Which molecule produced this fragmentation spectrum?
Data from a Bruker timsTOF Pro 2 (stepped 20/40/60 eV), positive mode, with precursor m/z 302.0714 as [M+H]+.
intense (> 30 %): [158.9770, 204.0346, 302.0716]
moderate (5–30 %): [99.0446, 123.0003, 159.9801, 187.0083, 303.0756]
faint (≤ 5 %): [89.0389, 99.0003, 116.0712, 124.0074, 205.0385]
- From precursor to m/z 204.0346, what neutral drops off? C5H6O2
- What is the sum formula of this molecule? C14H17Cl2NO2
- Ring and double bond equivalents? 6
- Substructures: amide; benzene ring; aryl chloride
- What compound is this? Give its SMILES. CC(Cc1c(Cl)cccc1Cl)NC(=O)C1CCOC1
